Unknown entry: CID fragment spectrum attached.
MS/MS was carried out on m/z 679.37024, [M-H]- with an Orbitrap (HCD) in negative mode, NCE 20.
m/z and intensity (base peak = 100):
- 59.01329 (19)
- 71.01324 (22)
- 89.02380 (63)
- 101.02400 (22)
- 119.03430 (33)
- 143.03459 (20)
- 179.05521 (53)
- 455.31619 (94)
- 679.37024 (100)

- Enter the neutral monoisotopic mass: 680.3772
- What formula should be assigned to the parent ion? C36H55O12-
- Label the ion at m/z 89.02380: C3H5O3-
- Do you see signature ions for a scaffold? 59.01329 = acetate or sugar cross-ring ion
- Which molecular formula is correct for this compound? C36H56O12
- Rings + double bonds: 9
- Functional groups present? carboxylic acid, alcohol, glycoside
- Which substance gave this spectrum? Tenuifolin
- Canonical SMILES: CC1(C)CCC2(C(=O)O)CCC3(CO)C(=CCC4C5(C)CC(O)C(OC6OC(CO)C(O)C(O)C6O)C(C)(C(=O)O)C5CCC43C)C2C1
- The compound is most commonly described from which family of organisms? Polygalaceae
